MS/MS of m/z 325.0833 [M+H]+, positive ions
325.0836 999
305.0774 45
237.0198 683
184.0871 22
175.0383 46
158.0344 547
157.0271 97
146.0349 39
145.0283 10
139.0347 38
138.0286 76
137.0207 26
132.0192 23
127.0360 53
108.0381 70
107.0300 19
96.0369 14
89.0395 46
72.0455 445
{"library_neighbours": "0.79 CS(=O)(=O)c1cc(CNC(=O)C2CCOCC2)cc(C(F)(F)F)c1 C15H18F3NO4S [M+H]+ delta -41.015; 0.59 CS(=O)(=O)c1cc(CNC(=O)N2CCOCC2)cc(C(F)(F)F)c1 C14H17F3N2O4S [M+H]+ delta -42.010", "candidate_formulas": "C12H15F3N2O3S (+1.5 ppm), C11H14F2N2O7 (-2.7 ppm), C11H18Cl2F4N2 (-7.1 ppm), C10H19ClF2O7 (-8.4 ppm); 87 CHNOPSFCl formulas within 10 ppm", "formula": "C12H15F3N2O3S", "fragments": "305.0774 C12H15F2N2O3S+; 237.0198 C9H8F3O2S+; 175.0383 C8H9F2S+; 158.0344 C8H5F3+; 157.0271 C8H4F3+; 146.0349 C7H5F3+; 139.0347 C8H5F2+; 72.0455 C3H6NO+", "smiles": "CN(C)C(=O)NCc1cc(C(F)(F)F)cc(S(C)(=O)=O)c1", "name": "1-{[3-methanesulfonyl-5-(trifluoromethyl)phenyl]methyl}-3,3-dimethylurea", "instrument": "Bruker timsTOF Pro 2", "collision_energy": "20/40/60 eV combined", "ccs": "174.8"}
